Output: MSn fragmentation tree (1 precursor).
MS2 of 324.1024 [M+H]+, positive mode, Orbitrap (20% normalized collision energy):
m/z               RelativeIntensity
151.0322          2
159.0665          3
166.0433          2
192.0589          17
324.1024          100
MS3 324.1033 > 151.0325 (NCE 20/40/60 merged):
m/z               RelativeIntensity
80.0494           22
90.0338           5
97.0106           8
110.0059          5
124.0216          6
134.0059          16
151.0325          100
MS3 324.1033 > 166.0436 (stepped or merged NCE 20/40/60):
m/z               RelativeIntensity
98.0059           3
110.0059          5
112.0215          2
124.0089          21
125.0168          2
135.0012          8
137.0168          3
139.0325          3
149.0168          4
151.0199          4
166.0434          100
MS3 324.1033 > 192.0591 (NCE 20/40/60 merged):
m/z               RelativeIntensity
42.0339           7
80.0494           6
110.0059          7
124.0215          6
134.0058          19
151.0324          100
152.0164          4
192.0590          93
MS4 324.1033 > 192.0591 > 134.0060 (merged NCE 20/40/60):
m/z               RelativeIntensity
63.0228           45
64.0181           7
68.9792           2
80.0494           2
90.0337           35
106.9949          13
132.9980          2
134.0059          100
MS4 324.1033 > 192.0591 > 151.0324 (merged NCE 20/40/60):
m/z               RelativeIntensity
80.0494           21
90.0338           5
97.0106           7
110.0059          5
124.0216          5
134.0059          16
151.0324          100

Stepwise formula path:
C15H14N7S+ -(C8H6N4)-> C7H8N3S+
C15H14N7S+ -(C6H4N4)-> C9H10N3S+ -(C2H6N2)-> C7H4NS+
C15H14N7S+ -(C6H4N4)-> C9H10N3S+ -(C2H3N)-> C7H7N2S+
What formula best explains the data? C15H13N7S
Tentative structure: CN(c1ncnc2ccsc12)C1CN(c2nccnc2C#N)C1
